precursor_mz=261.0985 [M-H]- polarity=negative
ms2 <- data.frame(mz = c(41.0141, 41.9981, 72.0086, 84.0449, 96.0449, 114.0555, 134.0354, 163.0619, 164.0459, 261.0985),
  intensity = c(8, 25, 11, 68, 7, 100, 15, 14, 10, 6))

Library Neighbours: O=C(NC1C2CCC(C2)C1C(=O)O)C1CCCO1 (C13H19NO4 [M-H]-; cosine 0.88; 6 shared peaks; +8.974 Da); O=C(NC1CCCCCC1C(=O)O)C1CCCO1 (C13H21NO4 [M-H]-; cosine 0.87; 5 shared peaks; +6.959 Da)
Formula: C12H14N4O3
Smiles: O=C(NCc1nc(-c2ccco2)n[nH]1)C1CCCO1
Instrument: Orbitrap ID-X
Collision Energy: NCE 45
